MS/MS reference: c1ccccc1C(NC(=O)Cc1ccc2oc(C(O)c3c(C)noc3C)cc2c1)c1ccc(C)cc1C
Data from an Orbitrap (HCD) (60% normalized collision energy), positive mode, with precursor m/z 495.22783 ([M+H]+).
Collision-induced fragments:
# mz,norm. int.
195.11696,88
193.10132,5
180.09351,100
179.08571,6
178.07787,4
167.08562,12
166.07771,5
165.06992,36
153.06982,13
117.06961,3
106.06475,2
